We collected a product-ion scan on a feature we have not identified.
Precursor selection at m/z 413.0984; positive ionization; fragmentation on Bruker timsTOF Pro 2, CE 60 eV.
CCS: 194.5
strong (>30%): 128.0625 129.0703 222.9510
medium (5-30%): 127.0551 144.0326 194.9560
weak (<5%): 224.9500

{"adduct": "[M+H]+", "formula": "C20H21BrN4O", "smiles": "CN(C)C1(CNC(=O)c2c[nH]c3ncc(Br)cc23)Cc2ccccc2C1"}
